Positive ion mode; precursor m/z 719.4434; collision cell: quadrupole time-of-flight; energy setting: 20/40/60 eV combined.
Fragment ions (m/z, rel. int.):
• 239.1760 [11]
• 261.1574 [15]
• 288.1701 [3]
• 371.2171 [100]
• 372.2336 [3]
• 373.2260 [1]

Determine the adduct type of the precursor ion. [2M+Na]+
Neutral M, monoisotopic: 348.2274
Q: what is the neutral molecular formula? C17H28N6O2
What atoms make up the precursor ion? C34H56N12NaO4+
Top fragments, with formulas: 371.2171 C17H28N6NaO2+, 261.1574 C13H22N2NaO2+, 239.1760 C13H23N2O2+
Translate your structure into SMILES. CC1CN(C(=O)C2CCN(Cc3nnnn3C3CC3)CC2)CC(C)O1
Q: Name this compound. 4-{1-[(1-cyclopropyl-1H-1,2,3,4-tetrazol-5-yl)methyl]piperidine-4-carbonyl}-2,6-dimethylmorpholine
